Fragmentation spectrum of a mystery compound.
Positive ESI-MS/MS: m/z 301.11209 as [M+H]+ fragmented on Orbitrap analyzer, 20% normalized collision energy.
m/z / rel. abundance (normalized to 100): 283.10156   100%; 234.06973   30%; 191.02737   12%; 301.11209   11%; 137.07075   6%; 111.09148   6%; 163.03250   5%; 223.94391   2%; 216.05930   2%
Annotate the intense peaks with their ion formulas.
283.10156 C15H15N4S+, 234.06973 C11H12N3OS+, 191.02737 C9H7N2OS+, 137.07075 C7H9N2O+, 111.09148 C6H11N2+
Based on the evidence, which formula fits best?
C15H16N4OS
In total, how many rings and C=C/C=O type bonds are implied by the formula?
10
Please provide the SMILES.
O=C(Cc1csc(-n2cccc2)n1)NCCn1cccc1
What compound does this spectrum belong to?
N-[2-(1H-pyrrol-1-yl)ethyl]-2-[2-(1H-pyrrol-1-yl)-1,3-thiazol-4-yl]acetamide
